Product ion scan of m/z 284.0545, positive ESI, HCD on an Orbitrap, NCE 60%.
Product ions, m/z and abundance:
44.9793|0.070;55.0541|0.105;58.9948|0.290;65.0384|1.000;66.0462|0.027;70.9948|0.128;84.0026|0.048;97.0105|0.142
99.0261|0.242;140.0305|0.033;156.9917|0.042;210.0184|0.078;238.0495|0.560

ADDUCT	[M+H]+
PRECURSOR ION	C13H12F2NO2S+
FRAGMENTS	238.0495 C12H10F2NS+, 210.0184 C10H6F2NS+, 55.0541 C4H7+
FORMULA	C13H11F2NO2S
RDBE	8
GROUPS	carboxylic acid, benzene ring, thiazole, aryl fluoride
SMILES	CC(C)(C(=O)O)c1csc(-c2cc(F)ccc2F)n1
